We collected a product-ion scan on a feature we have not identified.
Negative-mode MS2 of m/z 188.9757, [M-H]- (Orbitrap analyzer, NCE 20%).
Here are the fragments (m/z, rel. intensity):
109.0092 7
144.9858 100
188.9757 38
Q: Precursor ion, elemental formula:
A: C7H3ClFO3-
Q: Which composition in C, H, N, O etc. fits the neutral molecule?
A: C7H4ClFO3
Q: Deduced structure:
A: O=C(O)c1cc(F)cc(Cl)c1O
